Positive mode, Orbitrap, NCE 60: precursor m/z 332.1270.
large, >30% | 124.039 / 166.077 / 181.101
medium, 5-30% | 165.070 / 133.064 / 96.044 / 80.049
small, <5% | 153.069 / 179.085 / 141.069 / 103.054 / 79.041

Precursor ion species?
[M+H]+
Write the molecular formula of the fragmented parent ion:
C21H18NO3+
Best-fit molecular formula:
C21H17NO3
How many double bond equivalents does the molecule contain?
14
Name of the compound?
2-(4-methylphenyl)-2-oxo-1-phenylethyl isonicotinate
Suggested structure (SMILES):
c1(C)ccc(C(=O)C(OC(=O)c2ccncc2)c2ccccc2)cc1
